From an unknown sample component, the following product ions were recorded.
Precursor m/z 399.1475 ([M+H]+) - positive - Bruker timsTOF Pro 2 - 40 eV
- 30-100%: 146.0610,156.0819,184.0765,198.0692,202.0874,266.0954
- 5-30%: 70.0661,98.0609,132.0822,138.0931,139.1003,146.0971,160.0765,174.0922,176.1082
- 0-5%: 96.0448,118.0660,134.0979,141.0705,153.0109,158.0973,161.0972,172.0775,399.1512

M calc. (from [M+H]+): 399.1475 - 1.0073 = 398.1402 Da
Even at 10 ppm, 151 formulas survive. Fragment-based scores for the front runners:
C17H20F2N4O5 +0.1 ppm, 100%
C22H23ClN2O3 +1.3 ppm, 100%
C21H23N2O4P +1.7 ppm, 100%
C20H22N4O3S -2.6 ppm, 100%
Explained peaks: C22H23ClN2O3 ties C17H20F2N4O5. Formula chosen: C22H23ClN2O3 (+1.3 ppm, RDBE 12).
Going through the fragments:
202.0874 C12H12NO2+, loss of C10H12ClNO
198.0692 C10H13ClNO+, loss of C12H11NO2
184.0765 C12H10NO+, loss of C10H14ClNO2
156.0819 C11H10N+, loss of C11H14ClNO3
146.0610 C9H8NO+, loss of C13H16ClNO2
Result: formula C22H23ClN2O3, SMILES O=C1Cc2cc(CCCC(=O)N3CCC(Oc4cccc(Cl)c4)C3)ccc2N1
